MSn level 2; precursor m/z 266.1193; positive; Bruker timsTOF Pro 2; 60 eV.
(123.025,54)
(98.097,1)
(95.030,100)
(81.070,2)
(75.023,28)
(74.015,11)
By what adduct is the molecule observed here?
[M+H]+
Uncharged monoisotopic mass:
265.1114
MolecularFormula:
C14H16FNO3
Q: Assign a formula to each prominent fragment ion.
123.025 C7H4FO+, 95.030 C6H4F+, 75.023 C6H3+, 74.015 C6H2+
Interpret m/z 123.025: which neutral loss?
C7H13NO2
Suggested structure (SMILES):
C1(NC(=O)c2ccccc2F)(C(=O)O)CCCCC1
